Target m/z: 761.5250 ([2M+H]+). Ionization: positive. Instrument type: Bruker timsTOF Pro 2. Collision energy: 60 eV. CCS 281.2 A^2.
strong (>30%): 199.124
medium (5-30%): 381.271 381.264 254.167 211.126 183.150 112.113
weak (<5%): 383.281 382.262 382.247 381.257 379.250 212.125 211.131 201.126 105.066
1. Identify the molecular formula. C23H32N4O
2. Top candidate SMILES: CC(C(=O)NC1CCCCC1)N1CCc2c(ncn2CCc2ccccc2)C1
